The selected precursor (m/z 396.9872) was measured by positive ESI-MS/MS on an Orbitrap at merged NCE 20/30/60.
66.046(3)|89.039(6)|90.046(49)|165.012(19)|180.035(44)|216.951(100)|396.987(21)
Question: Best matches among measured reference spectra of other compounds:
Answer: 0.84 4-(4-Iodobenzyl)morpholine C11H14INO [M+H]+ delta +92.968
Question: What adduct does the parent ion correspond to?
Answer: [M+H]+
Question: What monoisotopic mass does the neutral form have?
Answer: 395.9793
Question: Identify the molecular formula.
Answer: C15H13IN2OS
Question: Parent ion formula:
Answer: C15H14IN2OS+
Question: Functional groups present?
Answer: methoxy, thioether, benzene ring, imidazole
Question: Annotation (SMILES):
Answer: COc1ccc2nc(SCc3cccc(I)c3)[nH]c2c1
Question: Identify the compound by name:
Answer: 2-{[(3-IODOPHENYL)METHYL]SULFANYL}-5-METHOXY-1H-1,3-BENZODIAZOLE
